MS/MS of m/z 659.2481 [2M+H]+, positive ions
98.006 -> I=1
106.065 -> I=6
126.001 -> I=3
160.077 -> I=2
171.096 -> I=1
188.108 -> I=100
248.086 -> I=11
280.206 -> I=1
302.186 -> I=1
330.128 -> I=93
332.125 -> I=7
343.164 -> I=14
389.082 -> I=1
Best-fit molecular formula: C17H19N3O2S. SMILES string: n1cc(C(=O)NCc2cccc(NC(=O)C3CCC3)c2)sc1C. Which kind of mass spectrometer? Bruker timsTOF Pro 2. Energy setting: 20/40/60 eV combined. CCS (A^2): 249.8.
